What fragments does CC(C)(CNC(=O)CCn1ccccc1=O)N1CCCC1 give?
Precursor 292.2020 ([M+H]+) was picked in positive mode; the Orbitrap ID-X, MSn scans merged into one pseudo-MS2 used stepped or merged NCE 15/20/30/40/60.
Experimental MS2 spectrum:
moz = np.array([55.0177, 55.0541, 72.0805, 96.0441, 126.0912, 197.1649, 242.0491, 260.1391, 292.2022])
intensity = np.array([168, 71, 999, 127, 323, 629, 21, 24, 913])
annotation = ["C3H3O+", "C4H7+", "C4H10N+", "C5H6NO+", "C7H12NO+", "C11H21N2O+", "", "", "C16H26N3O2+"]
